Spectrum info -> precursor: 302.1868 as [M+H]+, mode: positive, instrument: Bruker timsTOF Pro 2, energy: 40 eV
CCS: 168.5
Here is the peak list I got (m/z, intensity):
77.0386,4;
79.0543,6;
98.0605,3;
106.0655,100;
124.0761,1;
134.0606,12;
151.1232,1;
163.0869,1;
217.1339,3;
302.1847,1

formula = C17H23N3O2
groups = amide, lactam, pyridine, piperidine
smiles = Cc1cnc(C(=O)N2CCCC(N3CCCC3=O)C2)c(C)c1
